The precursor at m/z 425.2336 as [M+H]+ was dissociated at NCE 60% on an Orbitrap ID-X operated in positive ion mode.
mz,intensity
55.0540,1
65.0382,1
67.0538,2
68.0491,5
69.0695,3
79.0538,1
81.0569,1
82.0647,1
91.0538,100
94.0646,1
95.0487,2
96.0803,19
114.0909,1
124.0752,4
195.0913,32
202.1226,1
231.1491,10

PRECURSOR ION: C27H29N4O+
FRAGMENTS: 231.1491 C14H19N2O+; 195.0913 C13H11N2+; 124.0752 C7H10NO+; 96.0803 C6H10N+; 91.0538 C7H7+; 69.0695 C5H9+; 68.0491 C4H6N+
DIAGNOSTIC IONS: 91.0538 = benzyl/tropylium
FORMULA: C27H28N4O
RDBE: 16
SMILES: O=C(NCc1ccccc1)C(C1CCNCC1)n1c(-c2ccccc2)nc2ccccc21
